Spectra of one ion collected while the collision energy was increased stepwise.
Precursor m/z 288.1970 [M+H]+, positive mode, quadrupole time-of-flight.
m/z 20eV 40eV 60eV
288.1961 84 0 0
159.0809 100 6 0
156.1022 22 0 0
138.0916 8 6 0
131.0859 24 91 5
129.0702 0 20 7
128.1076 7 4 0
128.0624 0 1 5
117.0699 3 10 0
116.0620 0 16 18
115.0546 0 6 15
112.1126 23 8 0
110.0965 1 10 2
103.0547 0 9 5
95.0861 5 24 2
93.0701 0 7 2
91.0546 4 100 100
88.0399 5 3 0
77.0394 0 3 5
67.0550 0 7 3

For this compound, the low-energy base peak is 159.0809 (C11H11O+) and the high-energy base peak is 91.0546 (C7H7+).
For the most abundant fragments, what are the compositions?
159.0809 C11H11O+; 156.1022 C8H14NO2+; 131.0859 C10H11+; 129.0702 C10H9+; 116.0620 C9H8+; 115.0546 C9H7+; 112.1126 C7H14N+; 110.0965 C7H12N+
Molecular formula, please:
C18H25NO2
Any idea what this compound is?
[1-(1-benzylcyclopropanecarbonyl)azepan-4-yl]methanol
Connectivity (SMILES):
C(O)C1CCCN(C(=O)C2(Cc3ccccc3)CC2)CC1
